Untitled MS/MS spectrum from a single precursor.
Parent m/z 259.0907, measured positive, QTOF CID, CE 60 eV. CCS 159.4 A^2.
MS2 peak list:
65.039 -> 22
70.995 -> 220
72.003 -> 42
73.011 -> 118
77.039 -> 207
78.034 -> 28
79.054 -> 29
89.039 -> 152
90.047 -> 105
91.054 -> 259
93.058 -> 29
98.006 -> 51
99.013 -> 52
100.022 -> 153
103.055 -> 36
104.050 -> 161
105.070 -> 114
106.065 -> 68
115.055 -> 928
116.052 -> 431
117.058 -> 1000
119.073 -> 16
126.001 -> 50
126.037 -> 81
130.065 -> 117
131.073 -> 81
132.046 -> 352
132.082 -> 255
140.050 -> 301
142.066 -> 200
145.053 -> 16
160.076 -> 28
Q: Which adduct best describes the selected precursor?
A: [M+H]+
Q: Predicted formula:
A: C14H14N2OS
Q: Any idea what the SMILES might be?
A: Cc1ncsc1C(=O)N1c2ccccc2CC1C
